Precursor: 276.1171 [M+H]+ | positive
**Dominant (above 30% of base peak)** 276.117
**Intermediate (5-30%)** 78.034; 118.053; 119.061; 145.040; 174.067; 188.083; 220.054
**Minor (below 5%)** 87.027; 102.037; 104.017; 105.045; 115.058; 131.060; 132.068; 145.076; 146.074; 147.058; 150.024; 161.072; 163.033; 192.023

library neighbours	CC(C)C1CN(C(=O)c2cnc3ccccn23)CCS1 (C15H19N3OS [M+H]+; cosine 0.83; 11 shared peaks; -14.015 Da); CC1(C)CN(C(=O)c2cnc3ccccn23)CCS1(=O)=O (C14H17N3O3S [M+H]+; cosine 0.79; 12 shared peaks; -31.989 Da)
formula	C14H17N3OS
smiles	CC1SCCN(C(=O)c2cnc3ccccn23)C1C
instrument	Bruker timsTOF Pro 2
collision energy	stepped 20/40/60 eV
ccs	164.6
